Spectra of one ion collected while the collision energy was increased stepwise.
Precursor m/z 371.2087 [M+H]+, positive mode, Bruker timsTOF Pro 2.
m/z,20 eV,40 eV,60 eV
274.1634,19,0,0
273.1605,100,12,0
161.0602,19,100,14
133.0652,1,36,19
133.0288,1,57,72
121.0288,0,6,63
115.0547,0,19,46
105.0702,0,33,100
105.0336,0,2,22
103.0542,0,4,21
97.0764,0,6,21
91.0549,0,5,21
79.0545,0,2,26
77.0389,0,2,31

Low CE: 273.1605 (C16H21N2O2+) most intense. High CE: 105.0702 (C8H9+) most intense.
Question: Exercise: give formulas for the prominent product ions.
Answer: 273.1605 C16H21N2O2+, 161.0602 C10H9O2+, 133.0652 C9H9O+, 133.0288 C8H5O2+, 121.0288 C7H5O2+, 115.0547 C9H7+, 105.0702 C8H9+, 105.0336 C7H5O+
Question: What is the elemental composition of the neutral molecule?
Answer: C20H26N4O3
Question: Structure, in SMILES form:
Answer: C=CCOc1ccccc1C(=O)N1CCN(C(C)c2nc(CC)no2)CC1
